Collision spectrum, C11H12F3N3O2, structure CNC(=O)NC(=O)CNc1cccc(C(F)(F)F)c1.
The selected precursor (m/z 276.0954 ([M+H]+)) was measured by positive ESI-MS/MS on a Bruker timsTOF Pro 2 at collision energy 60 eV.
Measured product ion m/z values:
mz:95.027 ab:0.02
mz:95.030 ab:0.09
mz:104.050 ab:0.17
mz:105.059 ab:0.04
mz:107.028 ab:0.02 <C7H4F+>
mz:107.031 ab:0.02
mz:124.056 ab:0.02 <C7H7FN+>
mz:125.018 ab:0.02 <C7H3F2+>
mz:125.022 ab:0.04
mz:127.036 ab:0.66
mz:134.037 ab:0.04
mz:145.027 ab:1.00 <C7H4F3+>
mz:154.043 ab:0.04
mz:154.048 ab:0.09
mz:161.043 ab:0.03
mz:174.053 ab:0.67 <C8H7F3N+>
CCS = 159.7
